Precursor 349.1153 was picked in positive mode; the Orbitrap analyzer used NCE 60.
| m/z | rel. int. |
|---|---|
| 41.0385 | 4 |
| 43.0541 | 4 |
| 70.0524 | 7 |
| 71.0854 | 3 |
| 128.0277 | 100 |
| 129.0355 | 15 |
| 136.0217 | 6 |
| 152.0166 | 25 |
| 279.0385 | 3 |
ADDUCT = [M+H]+
FORMULA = C16H20N4OS2
GROUPS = thioether; benzene ring; thiazole
SMILES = CC(C)CCSc1nnc(Cn2c(=O)sc3ccccc32)n1C
